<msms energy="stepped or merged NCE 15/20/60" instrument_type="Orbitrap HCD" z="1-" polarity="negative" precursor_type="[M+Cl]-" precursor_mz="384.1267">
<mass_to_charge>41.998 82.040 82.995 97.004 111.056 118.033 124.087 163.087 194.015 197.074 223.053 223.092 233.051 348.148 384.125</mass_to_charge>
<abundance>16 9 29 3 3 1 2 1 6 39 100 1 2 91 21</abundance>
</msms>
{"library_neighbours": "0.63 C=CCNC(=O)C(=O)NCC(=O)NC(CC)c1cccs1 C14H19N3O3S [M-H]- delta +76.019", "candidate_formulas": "C16H23N5O2S (+0.2 ppm), C12H26ClF2N3O4 (-2.0 ppm), C15H27NO6S (+4.0 ppm); 26 CHNOPSFCl formulas within 5 ppm", "formula": "C16H23N5O2S", "neutral_losses": "ClH (hydrogen chloride) to 348.148", "rdbe": "8", "smiles": "C(=O)(Nc1ccnn1CCC)NC(CC)C(=O)NCc1cccs1"}
